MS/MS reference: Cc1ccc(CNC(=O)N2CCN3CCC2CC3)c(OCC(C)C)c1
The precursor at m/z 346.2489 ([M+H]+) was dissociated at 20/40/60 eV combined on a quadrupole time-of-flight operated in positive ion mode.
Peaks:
DOMINANT (>30%):
346.2503 [C20H32N3O2+] / 121.0654 [C8H9O+]
INTERMEDIATE (5-30%):
127.1235 [C7H15N2+] / 177.1282 [C12H17O+] / 84.0812 [C5H10N+] / 72.0814 [C4H10N+]
MINOR (<5%):
82.0660 [C5H8N+] / 135.0809 [C9H11O+] / 91.0549 [C7H7+] / 77.0391 [C6H5+] / 93.0703 [C7H9+] / 123.0811 [C8H11O+]
Collision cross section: 191.6
